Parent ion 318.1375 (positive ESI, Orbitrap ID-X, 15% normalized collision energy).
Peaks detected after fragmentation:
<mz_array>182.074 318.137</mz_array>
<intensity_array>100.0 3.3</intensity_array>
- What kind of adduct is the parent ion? [M+H]+
- Exact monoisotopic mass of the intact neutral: 317.1310
- Possible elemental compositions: C15H19N5OS (-2.5 ppm), C9H18F3N5O4 (-2.7 ppm), C15H25ClNO2P (-2.9 ppm), C7H18ClF2N9O (+3.6 ppm), C15H16FN5O2 (+4.5 ppm); 21 CHNOPSFCl formulas within 5 ppm
- Identify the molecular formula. C15H19N5OS
- Report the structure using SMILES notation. c1nnc(N2CCC(COc3ccc(C4CC4)nn3)CC2)s1
